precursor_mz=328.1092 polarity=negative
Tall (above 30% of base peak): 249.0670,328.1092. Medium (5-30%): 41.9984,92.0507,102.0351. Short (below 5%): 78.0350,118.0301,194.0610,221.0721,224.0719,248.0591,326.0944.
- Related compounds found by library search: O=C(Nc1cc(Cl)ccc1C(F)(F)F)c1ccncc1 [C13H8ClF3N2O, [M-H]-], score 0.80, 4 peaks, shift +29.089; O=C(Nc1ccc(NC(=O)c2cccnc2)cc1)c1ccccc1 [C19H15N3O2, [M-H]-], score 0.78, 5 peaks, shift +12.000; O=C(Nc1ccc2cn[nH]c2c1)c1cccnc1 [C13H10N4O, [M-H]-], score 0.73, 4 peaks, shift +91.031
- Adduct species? [M-H]-
- Candidate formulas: C20H15N3O2 (+0.2 ppm), C12H25ClNO5P (+1.8 ppm), C10H24N3O5PS (-2.9 ppm); 29 CHNOPSFCl formulas within 5 ppm
- So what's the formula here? C20H15N3O2
- Product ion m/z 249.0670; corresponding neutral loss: C5H5N
- Are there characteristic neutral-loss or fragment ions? 41.9984 = cyanate
- Functional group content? amide, lactam, benzene ring, pyridine
- What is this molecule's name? N-[4-(1-oxo-1,3-dihydro-2H-isoindol-2-yl)phenyl]nicotinamide
- Enter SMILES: O=C(Nc1ccc(N2Cc3ccccc3C2=O)cc1)c1cccnc1
- Instrument: Orbitrap ID-X
- Which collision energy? 45% (normalized)
